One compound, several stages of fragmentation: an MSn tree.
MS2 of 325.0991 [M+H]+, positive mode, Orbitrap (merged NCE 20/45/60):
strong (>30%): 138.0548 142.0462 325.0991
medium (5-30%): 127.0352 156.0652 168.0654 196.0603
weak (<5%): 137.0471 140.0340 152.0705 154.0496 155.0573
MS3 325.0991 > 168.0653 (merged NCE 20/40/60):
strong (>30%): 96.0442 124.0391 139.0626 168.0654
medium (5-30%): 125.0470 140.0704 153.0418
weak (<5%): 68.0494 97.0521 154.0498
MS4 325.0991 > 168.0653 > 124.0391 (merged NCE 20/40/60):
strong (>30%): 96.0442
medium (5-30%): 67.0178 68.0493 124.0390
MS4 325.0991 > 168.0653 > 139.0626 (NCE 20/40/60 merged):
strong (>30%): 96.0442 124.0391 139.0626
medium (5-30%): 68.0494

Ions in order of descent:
C15H15F2N2O4+ -(C7H5F2NO)-> C8H10NO3+ -(C2H4O)-> C6H6NO2+
C15H15F2N2O4+ -(C7H5F2NO)-> C8H10NO3+ -(CHO)-> C7H9NO2+
Formula: C15H14F2N2O4
Smiles: COc1cn(CC(=O)Nc2ccc(F)cc2F)c(CO)cc1=O
